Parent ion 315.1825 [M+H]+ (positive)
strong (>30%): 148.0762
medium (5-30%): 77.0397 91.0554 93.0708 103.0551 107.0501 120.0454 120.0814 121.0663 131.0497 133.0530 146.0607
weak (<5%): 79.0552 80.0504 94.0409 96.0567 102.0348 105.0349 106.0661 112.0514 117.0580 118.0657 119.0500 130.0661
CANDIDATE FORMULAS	C10H22N10S (+0.8 ppm), C15H27N2O3P (-2.2 ppm), C17H22N4O2 (+3.0 ppm); 28 CHNOPSFCl formulas within 10 ppm
FORMULA	C17H22N4O2
NAME	N-[1-(2-methylpropyl)-1H-pyrazol-4-yl]-2,3,4,5-tetrahydro-1,4-benzoxazepine-5-carboxamide
SMILES	CC(C)Cn1cc(NC(=O)C2NCCOc3ccccc32)cn1
INSTRUMENT	Bruker timsTOF Pro 2
COLLISION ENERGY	60 eV
CCS	184.2
